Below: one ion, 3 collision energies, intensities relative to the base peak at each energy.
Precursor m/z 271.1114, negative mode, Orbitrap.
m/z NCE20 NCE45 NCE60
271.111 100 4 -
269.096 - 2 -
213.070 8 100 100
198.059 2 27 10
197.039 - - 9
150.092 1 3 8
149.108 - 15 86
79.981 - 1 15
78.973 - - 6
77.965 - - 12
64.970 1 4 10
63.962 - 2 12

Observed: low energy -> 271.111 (C12H19N2O3S-) base peak; high energy -> 213.070 (C9H13N2O2S-) base peak.
{"adduct": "[M-H]-", "formula": "C12H20N2O3S", "smiles": "CC(O)CNS(=O)(=O)c1ccc(C(C)(C)C)nc1"}
